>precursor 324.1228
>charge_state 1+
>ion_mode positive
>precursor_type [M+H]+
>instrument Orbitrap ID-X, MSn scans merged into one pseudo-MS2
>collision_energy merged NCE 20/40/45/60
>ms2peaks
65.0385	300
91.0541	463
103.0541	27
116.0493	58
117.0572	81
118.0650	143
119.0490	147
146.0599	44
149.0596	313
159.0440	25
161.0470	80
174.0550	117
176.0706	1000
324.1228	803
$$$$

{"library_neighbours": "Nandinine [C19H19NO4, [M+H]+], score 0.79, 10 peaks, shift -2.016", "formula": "C19H17NO4", "fragments": "176.0706 C10H10NO2+; 149.0596 C9H9O2+; 119.0490 C8H7O+; 91.0541 C7H7+; 65.0385 C5H5+", "class": "Protoberberine alkaloids and derivatives", "smiles": "c1cc2c(c3c1CC1c4cc5c(cc4CCN1C3)OCO5)OCO2", "name": "(S)-Stylopine"}
